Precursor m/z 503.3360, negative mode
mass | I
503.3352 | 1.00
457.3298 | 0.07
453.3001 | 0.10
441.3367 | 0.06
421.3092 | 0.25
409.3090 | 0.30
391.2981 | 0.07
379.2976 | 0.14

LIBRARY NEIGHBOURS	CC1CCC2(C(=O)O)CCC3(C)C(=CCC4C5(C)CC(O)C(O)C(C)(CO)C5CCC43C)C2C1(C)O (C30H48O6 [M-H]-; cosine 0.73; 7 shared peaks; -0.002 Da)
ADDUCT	[M-H]-
NEUTRAL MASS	504.3451
CANDIDATE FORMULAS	C18H46ClFN10O3 (+1.2 ppm), C26H49F5OS (+1.7 ppm), C25H49ClN4O4 (-1.9 ppm), C31H46F2O3 (+3.5 ppm), C30H48O6 (-3.6 ppm); 36 CHNOPSFCl formulas within 5 ppm
FORMULA	C30H48O6
NP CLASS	Terpenoids > Triterpenoids
SMILES	CC1(C)CCC2(C(=O)O)CCC3(C)C(=CCC4C5(C)CC(O)C(O)C(C)(CO)C5CCC43C)C2C1O
NAME	arjungenin
INSTRUMENT	Orbitrap ID-X, MSn scans merged into one pseudo-MS2
COLLISION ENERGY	stepped or merged NCE 20/40/45/60
